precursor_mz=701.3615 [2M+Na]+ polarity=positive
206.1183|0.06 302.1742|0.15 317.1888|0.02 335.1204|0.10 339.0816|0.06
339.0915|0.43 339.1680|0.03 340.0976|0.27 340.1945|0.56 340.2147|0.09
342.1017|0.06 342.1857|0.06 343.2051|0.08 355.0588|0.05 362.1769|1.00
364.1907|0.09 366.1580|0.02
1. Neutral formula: C18H29NO3S
2. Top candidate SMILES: O=C(C(C1CCC1)C1CCC1)N1CCCC2(CCS(=O)(=O)C2)C1
3. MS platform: Bruker timsTOF Pro 2
4. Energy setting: 40 eV
5. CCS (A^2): 244.9
